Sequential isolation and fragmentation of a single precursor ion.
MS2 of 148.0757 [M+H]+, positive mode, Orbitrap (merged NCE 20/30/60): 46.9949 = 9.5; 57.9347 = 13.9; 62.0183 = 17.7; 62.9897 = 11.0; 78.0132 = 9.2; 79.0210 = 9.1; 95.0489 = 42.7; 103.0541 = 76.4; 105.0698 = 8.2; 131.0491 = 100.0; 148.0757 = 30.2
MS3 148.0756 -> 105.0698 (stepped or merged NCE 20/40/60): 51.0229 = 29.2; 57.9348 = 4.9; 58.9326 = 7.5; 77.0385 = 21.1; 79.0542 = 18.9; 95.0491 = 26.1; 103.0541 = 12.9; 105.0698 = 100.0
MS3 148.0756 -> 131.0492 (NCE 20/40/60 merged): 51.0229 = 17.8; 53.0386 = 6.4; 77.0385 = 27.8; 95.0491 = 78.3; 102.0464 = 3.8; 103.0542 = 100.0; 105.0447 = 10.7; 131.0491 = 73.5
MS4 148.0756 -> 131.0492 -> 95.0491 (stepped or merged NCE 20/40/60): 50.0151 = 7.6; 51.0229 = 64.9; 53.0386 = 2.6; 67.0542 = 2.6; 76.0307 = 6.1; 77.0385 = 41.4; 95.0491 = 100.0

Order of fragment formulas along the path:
C9H10NO+ -(CHNO)-> C8H9+
C9H10NO+ -(H3N)-> C9H7O+ -(C3)-> C6H7O+
1. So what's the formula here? C9H9NO
2. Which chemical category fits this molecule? Cinnamic acids and derivatives / Cinnamic acid amides
3. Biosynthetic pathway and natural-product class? Shikimates and Phenylpropanoids > Phenylpropanoids (C6-C3)
4. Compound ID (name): Cinnamamide
5. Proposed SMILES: NC(=O)C=Cc1ccccc1
6. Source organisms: Penstemon whippleanus
